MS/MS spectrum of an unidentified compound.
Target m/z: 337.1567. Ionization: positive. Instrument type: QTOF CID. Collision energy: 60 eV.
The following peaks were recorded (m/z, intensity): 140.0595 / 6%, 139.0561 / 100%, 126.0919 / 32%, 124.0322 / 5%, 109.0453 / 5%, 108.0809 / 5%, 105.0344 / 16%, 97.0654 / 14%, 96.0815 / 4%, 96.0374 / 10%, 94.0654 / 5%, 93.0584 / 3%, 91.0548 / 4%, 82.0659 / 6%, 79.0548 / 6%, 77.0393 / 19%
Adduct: [M+H]+
Fragments: 139.0561 C8H8FO+; 126.0919 C7H12NO+; 97.0654 C6H9O+
Diagnostic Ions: 109.0453 = fluorobenzyl
Formula: C17H21FN2O4
Smiles: COc1ccc(CC(=O)N2CC3COCCC3(C(N)=O)C2)cc1F
